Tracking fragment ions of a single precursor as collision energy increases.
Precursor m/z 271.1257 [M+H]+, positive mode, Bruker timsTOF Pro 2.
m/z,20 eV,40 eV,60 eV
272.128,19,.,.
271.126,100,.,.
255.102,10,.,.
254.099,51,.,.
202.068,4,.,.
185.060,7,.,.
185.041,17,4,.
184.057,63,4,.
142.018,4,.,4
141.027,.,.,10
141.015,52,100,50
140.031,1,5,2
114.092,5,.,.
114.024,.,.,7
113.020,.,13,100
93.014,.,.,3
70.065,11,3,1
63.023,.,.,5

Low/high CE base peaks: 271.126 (C13H17F2N2O2+) / 113.020 (C6H3F2+).
1. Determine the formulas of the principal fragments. 254.099 C13H14F2NO2+; 185.041 C9H7F2O2+; 184.057 C9H8F2NO+; 141.015 C7H3F2O+; 113.020 C6H3F2+; 70.065 C4H8N+
2. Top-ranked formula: C13H16F2N2O2
3. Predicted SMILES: CC(N)C1CN(C(=O)c2cccc(F)c2F)CCO1
4. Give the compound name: 1-[4-(2,3-difluorobenzoyl)morpholin-2-yl]ethan-1-amine
